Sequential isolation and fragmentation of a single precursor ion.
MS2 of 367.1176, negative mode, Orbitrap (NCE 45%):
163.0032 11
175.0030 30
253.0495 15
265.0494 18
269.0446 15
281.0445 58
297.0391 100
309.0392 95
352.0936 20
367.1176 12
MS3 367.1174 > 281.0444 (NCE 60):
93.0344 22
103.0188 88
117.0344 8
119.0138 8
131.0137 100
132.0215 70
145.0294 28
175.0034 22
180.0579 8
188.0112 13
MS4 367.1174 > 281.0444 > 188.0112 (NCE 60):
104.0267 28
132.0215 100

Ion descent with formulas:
C21H19O6- -(C5H10O)-> C16H9O5- -(C6H5O)-> C10H4O4-
{"adduct": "[M-H]-", "formula": "C21H20O6", "np_class": "Shikimates and Phenylpropanoids / Flavonoids / Flavonols", "name": "Icaritin", "smiles": "COc1ccc(-c2oc3c(CC=C(C)C)c(O)cc(O)c3c(=O)c2O)cc1"}
